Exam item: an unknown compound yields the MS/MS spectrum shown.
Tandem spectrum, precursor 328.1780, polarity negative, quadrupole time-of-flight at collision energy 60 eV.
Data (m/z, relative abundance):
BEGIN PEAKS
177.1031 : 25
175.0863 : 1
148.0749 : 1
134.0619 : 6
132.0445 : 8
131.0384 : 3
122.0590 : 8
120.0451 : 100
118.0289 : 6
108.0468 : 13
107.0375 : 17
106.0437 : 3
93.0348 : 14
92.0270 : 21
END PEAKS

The [M-H]- assignment implies a neutral mass of 328.1780 + 1.0073 = 329.1853 Da.
Elemental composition C17H23N5O2 (+0.3 ppm, RDBE 9), picked from 26 formulas within 10 ppm.
My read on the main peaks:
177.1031 C10H13N2O-, loss of C7H9N3O
134.0619 C8H8NO-, loss of C9H14N4O
132.0445 C8H6NO-, loss of C9H16N4O
120.0451 C7H6NO-, loss of C10H16N4O
118.0289 C7H4NO-, loss of C10H18N4O
108.0468 C6H6NO-, loss of C11H16N4O
93.0348 C6H5O-, loss of C11H17N5O
Fragment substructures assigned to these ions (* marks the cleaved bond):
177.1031 *N1CCN(c2cccc(O)c2)CC1
108.0468 *N(*)c1cccc(O)c1
93.0348 *c1cccc(O)c1
Candidate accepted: c1(C)nn(C)c(C)c1NC(=O)N1CCN(c2cccc(O)c2)CC1, C17H23N5O2.
